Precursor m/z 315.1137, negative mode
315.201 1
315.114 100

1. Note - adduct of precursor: [M-H]-
2. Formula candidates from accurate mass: C20H16N2O2 (-0.6 ppm), C15H19F3N2S (-3.6 ppm), C13H13FN8O (+4.2 ppm), C8H19F2N6O3P (-4.6 ppm); 28 CHNOPSFCl formulas within 5 ppm
3. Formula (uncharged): C20H16N2O2
4. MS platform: Orbitrap ID-X
5. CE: NCE 20
